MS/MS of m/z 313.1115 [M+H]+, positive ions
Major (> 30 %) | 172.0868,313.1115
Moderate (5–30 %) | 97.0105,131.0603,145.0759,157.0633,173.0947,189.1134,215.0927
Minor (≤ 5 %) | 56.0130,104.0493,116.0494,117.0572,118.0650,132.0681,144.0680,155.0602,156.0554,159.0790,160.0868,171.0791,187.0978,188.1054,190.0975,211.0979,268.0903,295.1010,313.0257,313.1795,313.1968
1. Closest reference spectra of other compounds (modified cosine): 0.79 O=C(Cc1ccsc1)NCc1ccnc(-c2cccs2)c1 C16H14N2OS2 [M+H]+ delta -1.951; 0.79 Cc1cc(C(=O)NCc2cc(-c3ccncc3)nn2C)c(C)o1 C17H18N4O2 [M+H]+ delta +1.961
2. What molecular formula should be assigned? C16H16N4OS
3. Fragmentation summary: 215.0927 C11H11N4O+; 189.1134 C10H13N4+; 173.0947 C10H11N3+; 172.0868 C10H10N3+; 97.0105 C5H5S+
4. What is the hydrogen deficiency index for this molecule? 11
5. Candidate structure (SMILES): Cn1cc(-c2cncc(CNC(=O)Cc3ccsc3)c2)cn1
6. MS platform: Orbitrap ID-X
7. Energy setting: NCE 20/45/60 merged
